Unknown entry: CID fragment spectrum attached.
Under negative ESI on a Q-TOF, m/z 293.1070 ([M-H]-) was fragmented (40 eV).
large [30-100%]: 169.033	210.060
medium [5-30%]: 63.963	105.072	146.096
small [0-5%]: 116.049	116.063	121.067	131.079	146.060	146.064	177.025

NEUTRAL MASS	294.1150
PRECURSOR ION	C13H17N4O2S-
FRAGMENTS	210.060 C10H12NO2S-, 169.033 C8H9O2S-, 63.963 O2S-
FORMULA	C13H18N4O2S
RDBE	7
GROUPS	sulfonamide, benzene ring
NAME	4-ethyl-N-[1-(4-methyl-4H-1,2,4-triazol-3-yl)ethyl]benzene-1-sulfonamide
SMILES	CCc1ccc(S(=O)(=O)NC(C)c2nncn2C)cc1
